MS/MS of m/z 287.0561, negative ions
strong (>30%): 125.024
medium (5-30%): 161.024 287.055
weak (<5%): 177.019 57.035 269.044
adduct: [M-H]-
neutral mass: 288.0634
candidate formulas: C15H12O6 (0.0 ppm), C9H18Cl2N2O4 (-3.4 ppm), C8H15ClF2N4OS (+3.7 ppm); 29 CHNOPSFCl formulas within 5 ppm
formula: C15H12O6
fragments: 161.024 C9H5O3-, 125.024 C6H5O3-
rdbe: 10
class: Flavonoids / Flavans
np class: Shikimates and Phenylpropanoids; Flavonoids
smiles: Oc1cc(O)cc2c1C(=O)CC(c1c(O)cccc1O)O2
name: 4H-1-Benzopyran-4-one, 2-(2,6-dihydroxyphenyl)-2,3-dihydro-5,7-dihydroxy-, (2S)-
reported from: Scutellaria baicalensis
instrument: Orbitrap ID-X
collision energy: 20% (normalized)
